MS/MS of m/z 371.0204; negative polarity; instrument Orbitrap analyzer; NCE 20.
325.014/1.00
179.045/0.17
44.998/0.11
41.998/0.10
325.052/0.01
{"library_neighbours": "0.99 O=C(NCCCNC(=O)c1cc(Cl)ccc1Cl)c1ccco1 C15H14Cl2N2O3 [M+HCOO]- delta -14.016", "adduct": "[M+HCOO]-", "formula": "C14H12Cl2N2O3", "neutral_losses": "CH2O2 (formic acid from the adduct) to 325.014", "rdbe": "9", "smiles": "O=C(NCCNC(=O)c1ccc(Cl)cc1Cl)c1ccco1"}
